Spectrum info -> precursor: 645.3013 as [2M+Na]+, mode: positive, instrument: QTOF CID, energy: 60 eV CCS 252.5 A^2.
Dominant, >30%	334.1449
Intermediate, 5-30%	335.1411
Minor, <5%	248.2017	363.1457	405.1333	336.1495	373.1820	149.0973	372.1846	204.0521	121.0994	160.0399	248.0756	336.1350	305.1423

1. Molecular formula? C16H25NO3S
2. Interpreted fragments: 334.1449 C16H25NNaO3S+
3. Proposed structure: O=S(=O)(Cc1ccccc1)NCC1(CCO)CCCCC1
4. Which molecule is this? N-{[1-(2-hydroxyethyl)cyclohexyl]methyl}-1-phenylmethanesulfonamide
